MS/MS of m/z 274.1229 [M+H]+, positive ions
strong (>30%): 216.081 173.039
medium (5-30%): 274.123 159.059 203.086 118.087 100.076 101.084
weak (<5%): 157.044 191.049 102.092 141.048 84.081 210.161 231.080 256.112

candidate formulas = C11H17ClFN5 (-0.1 ppm), C19H15NO (+0.9 ppm), C16H16FNO2 (-3.2 ppm), C11H19N3O3S (+3.3 ppm), C6H20ClN7OS (+6.5 ppm); 25 CHNOPSFCl formulas within 10 ppm
formula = C11H19N3O3S
fragments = 216.081 C8H14N3O2S+, 173.039 C6H9N2O2S+, 157.044 C6H9N2OS+, 101.084 C5H11NO+, 100.076 C5H10NO+
smiles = CC(C)c1nc(S(=O)(=O)N(CCO)C2CC2)c[nH]1
instrument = Bruker timsTOF Pro 2
collision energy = 20 eV
ccs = 157.5
